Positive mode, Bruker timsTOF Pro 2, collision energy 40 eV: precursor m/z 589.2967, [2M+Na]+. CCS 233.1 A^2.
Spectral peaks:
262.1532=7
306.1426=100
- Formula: C13H21N3O4
- Annotated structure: CCOCC1CCCCN1C(=O)Cn1nc(C)oc1=O
